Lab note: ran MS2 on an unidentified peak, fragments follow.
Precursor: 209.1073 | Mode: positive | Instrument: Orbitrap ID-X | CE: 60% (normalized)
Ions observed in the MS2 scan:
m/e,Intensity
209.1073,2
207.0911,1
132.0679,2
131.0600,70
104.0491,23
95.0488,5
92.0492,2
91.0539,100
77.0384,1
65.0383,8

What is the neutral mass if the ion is [M+H]+? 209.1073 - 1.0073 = 208.1000 Da.
Searched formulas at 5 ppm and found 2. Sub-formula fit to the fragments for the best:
C14H12N2 -0.1 ppm, 98%
C6H16N4O2S +3.0 ppm, 0%
Assigning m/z 91.0539 as C7H7+ works for C14H12N2; the same peak has no subformula in C6H16N4O2S.
With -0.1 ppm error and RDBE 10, C14H12N2 fits the fragments better than the alternatives.
Interpretation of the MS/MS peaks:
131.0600 C8H7N2+, loss of benzene (C6H6)
91.0539 C7H7+, loss of C7H6N2; benzyl/tropylium
Each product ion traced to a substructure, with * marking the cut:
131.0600 *Cc1nc2ccccc2[nH]1
91.0539 *Cc1ccccc1
State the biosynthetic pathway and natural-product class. Alkaloids; Anthranilic acid alkaloids
Occurrence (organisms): Illicium verum
Pretty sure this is Bendazol, C14H12N2, SMILES c12ccccc1nc(Cc1ccccc1)[nH]2.
